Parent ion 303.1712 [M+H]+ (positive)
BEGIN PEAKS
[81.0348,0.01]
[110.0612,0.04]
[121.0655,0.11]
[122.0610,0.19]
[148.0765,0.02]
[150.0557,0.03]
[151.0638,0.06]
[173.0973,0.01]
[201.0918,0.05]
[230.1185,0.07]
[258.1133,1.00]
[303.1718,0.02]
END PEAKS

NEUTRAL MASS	302.1630
FORMULA	C17H22N2O3
FRAGMENTS	258.1133 C15H16NO3+; 122.0610 C7H8NO+; 121.0655 C8H9O+
SMILES	c1cc(C)ccc1OCC(=O)NCC(c1ccco1)N(C)C
INSTRUMENT	Bruker timsTOF Pro 2
COLLISION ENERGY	20 eV
CCS	176.9
